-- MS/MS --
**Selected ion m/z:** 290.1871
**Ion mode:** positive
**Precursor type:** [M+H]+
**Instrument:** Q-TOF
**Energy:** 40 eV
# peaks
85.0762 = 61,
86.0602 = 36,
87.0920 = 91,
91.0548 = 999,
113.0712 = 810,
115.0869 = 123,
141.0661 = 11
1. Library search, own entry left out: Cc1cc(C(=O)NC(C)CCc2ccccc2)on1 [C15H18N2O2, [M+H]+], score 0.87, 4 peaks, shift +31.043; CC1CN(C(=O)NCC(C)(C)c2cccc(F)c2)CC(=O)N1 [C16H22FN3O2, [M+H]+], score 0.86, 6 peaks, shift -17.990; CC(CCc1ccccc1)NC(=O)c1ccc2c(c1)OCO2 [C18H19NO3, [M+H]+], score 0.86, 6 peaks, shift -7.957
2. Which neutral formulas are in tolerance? C16H23N3O2 (+2.8 ppm), C14H28NO3P (-3.0 ppm), C11H21F2N7 (-9.8 ppm); 10 CHNOPSFCl formulas within 10 ppm
3. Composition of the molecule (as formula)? C16H23N3O2
4. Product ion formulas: 115.0869 C5H11N2O+; 113.0712 C5H9N2O+; 91.0548 C7H7+; 87.0920 C4H11N2+; 86.0602 C4H8NO+; 85.0762 C4H9N2+
5. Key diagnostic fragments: 91.0548 = benzyl/tropylium
6. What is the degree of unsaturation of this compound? 7
7. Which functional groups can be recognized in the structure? lactam, urea, benzene ring, piperazine
8. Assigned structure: CCC(Cc1ccccc1)NC(=O)N1CCN(C)C(=O)C1
